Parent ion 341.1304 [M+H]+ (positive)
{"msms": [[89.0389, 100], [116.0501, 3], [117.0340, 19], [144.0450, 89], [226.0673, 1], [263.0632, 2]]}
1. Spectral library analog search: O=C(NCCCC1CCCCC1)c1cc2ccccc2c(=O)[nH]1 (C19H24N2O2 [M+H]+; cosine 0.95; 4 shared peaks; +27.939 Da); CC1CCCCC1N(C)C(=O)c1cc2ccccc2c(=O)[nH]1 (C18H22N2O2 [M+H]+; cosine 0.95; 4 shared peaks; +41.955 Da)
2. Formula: C19H17FN2O3
3. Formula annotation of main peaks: 117.0340 C8H5O+
4. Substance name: N-[5-fluoro-2-(propan-2-yloxy)phenyl]-1-oxo-1,2-dihydroisoquinoline-3-carboxamide
5. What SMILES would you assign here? O(c1ccc(F)cc1NC(=O)c1cc2ccccc2c(=O)[nH]1)C(C)C
6. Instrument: Bruker timsTOF Pro 2
7. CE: 60 eV
8. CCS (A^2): 179.7
